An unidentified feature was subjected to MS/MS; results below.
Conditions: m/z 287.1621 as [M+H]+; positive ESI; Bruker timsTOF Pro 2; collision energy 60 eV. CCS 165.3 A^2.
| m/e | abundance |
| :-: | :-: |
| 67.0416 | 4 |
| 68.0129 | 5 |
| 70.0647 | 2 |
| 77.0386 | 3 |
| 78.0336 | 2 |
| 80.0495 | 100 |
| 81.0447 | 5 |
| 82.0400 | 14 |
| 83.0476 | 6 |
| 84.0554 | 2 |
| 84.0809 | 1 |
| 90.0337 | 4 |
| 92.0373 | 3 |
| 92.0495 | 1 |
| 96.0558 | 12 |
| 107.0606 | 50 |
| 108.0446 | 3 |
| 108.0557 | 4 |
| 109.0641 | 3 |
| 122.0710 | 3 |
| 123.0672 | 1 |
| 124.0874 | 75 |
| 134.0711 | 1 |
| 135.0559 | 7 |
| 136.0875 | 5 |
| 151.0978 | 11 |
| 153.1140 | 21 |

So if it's [M+H]+, the molecule itself is 287.1621 - 1.0073 = 286.1548 Da.
The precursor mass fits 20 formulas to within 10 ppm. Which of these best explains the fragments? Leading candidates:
C11H19FN6O2 -1.8 ppm, 100%
C14H18N6O +2.1 ppm, 100%
C12H23N4O2P -3.6 ppm, 100%
C13H22N2O5 +6.8 ppm, 97%
C11H22N6OS -9.6 ppm, 100%
Parsimony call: C14H18N6O (+2.1 ppm, RDBE 9) beats C11H19FN6O2, which covers the fragments equally but needs more heteroatom kinds.
Annotated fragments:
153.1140 C7H13N4+, loss of C7H6N2O
124.0874 C6H10N3+, loss of C8H9N3O
107.0606 C6H7N2+, loss of C8H12N4O
82.0400 C3H4N3+, loss of C11H15N3O
80.0495 C5H6N+, loss of C9H13N5O
Fragment-to-structure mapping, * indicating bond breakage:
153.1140 *N1CCCC(c2nnc[nH]2)C1
107.0606 *c1c[nH]nc1C1CC1
82.0400 *C(*)c1nnc[nH]1
80.0495 *C1CCCN(*)C1
Conclusion: 1-(3-cyclopropyl-1H-pyrazole-4-carbonyl)-3-(4H-1,2,4-triazol-3-yl)piperidine, C14H18N6O, O=C(c1c[nH]nc1C1CC1)N1CCCC(c2nnc[nH]2)C1.
